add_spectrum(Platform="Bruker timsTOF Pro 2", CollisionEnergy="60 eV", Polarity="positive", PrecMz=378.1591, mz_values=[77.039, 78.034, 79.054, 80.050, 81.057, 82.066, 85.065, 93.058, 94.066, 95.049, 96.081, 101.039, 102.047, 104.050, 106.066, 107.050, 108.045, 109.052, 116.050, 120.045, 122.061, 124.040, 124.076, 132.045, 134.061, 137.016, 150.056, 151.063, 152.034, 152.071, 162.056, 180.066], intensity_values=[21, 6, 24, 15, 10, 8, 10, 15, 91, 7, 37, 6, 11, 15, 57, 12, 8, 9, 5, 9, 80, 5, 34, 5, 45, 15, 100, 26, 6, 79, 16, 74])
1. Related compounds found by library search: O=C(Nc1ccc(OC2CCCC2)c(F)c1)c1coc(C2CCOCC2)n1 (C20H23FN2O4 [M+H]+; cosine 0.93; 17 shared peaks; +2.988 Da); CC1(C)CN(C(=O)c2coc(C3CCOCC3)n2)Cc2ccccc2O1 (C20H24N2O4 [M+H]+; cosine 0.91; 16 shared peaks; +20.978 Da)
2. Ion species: [M+H]+
3. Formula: C19H24ClN3O3
4. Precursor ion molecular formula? C19H25ClN3O3+
5. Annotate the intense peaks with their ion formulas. 150.056 C8H8NO2+; 122.061 C7H8NO+; 94.066 C6H8N+
6. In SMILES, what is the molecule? CN(C)C(CNC(=O)c1coc(C2CCOCC2)n1)c1ccc(Cl)cc1
7. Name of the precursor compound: N-[2-(4-chlorophenyl)-2-(dimethylamino)ethyl]-2-(oxan-4-yl)-1,3-oxazole-4-carboxamide
